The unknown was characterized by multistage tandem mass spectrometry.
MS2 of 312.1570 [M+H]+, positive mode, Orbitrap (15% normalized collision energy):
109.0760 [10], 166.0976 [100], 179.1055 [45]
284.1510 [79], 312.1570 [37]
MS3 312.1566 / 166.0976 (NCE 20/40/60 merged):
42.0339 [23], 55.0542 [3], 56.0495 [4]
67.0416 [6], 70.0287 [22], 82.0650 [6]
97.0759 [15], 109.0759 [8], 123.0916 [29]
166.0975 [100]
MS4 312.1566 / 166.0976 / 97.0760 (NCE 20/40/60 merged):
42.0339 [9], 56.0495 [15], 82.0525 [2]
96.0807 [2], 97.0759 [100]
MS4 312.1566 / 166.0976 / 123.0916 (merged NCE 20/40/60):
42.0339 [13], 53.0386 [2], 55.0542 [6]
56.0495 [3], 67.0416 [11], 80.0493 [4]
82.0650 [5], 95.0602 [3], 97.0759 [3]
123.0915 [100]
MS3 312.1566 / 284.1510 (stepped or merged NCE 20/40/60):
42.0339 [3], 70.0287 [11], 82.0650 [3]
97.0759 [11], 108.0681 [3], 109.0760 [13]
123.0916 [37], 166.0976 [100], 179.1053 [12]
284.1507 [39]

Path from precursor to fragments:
C15H18N7O+, minus C7H6N4 gives C8H12N3O+, minus C3H3NO gives C5H9N2+
C15H18N7O+, minus C7H6N4 gives C8H12N3O+, minus CHNO gives C7H11N2+
C15H18N7O+, minus N2 gives C15H18N5O+
Molecular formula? C15H17N7O
Report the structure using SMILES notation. Cc1cc(C)n(CCNC(=O)c2nnn(-c3ccccc3)n2)n1
